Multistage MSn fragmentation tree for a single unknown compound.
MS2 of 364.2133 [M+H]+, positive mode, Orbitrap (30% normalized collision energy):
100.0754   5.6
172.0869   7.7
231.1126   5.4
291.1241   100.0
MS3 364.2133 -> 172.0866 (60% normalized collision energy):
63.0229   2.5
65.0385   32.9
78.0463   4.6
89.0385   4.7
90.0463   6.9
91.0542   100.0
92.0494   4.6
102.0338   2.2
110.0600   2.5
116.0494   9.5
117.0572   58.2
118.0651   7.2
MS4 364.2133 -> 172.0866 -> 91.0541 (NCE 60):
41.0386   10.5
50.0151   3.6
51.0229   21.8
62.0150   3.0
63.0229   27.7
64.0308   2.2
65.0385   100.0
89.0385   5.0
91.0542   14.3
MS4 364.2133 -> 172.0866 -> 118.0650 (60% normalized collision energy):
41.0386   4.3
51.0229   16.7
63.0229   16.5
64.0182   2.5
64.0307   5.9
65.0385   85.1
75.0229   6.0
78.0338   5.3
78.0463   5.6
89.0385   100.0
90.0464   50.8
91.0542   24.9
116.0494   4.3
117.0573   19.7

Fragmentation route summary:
C21H26N5O+ -(C11H16N2O)-> C10H10N3+ -(C3H3N3)-> C7H7+
C21H26N5O+ -(C11H16N2O)-> C10H10N3+ -(C2H2N2)-> C8H8N+
FORMULA: C21H25N5O
SMILES: CCN(CC)C(=O)c1ccc(NCc2ccc(-n3cncn3)c(C)c2)cc1
